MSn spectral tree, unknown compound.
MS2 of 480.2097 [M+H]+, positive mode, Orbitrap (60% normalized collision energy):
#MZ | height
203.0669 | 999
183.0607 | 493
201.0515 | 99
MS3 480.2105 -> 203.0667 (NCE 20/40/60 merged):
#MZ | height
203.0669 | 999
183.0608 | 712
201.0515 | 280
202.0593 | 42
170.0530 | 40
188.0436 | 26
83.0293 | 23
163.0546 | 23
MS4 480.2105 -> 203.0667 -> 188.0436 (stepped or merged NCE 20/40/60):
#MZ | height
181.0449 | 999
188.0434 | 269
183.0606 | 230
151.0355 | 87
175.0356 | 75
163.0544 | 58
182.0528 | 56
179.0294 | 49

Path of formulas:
C27H28F2N3O3+ -(C14H19N3O3)-> C13H9F2+ -(CH3)-> C12H6F2+
Best-fit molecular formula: C27H27F2N3O3
SMILES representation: c1ccccc1CC(NC(=O)N1CCN(C(c2ccc(F)cc2)c2ccc(F)cc2)CC1)C(=O)O
